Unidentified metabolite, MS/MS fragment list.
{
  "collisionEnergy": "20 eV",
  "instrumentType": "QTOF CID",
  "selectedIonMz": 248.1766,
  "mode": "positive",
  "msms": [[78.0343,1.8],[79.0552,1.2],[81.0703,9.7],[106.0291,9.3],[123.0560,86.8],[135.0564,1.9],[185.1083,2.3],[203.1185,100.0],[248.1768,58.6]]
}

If [M+H]+ is correct, the neutral compound is 248.1766 - 1.0073 = 247.1693 Da.
Exam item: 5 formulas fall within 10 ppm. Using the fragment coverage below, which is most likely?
C11H22FN3O2 -1.1 ppm, 5%
C12H26NO2P -3.2 ppm, 5%
C14H21N3O +3.5 ppm, 98%
C7H18FN9 +9.7 ppm, 6%
Result: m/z 123.0560 explained (C6H7N2O+, C14H21N3O); not explained (C7H18FN9).
Formula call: C14H21N3O | +3.5 ppm | RDBE 6
Peak-by-peak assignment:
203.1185 C12H15N2O+, loss of dimethylamine or ethylamine (C2H7N)
123.0560 C6H7N2O+, loss of C8H15N
106.0291 C6H4NO+, loss of C8H18N2
81.0703 C6H9+, loss of C8H13N3O
Verdict: CN(C)C1(CNC(=O)c2ccccn2)CCCC1 (formula C14H21N3O).
